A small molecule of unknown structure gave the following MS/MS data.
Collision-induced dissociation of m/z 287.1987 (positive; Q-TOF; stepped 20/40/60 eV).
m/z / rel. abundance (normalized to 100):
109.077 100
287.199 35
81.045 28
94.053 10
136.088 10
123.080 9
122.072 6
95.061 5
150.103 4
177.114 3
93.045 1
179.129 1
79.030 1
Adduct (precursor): [M+H]+. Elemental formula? C15H22N6. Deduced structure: c1cnc(C)nc1N1CCN(Cc2cnn(CC)c2)CC1. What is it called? 4-{4-[(1-ethyl-1H-pyrazol-4-yl)methyl]piperazin-1-yl}-2-methylpyrimidine.
